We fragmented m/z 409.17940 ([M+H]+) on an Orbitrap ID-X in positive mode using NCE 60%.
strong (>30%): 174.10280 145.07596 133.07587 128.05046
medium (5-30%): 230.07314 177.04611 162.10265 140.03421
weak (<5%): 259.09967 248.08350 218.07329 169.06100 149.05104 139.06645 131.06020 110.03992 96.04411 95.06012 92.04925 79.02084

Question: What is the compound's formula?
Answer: C21H21FN6O2
Question: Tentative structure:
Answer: O=C(NCc1ncccc1F)c1coc(CCNCCc2nc3ccccc3[nH]2)n1
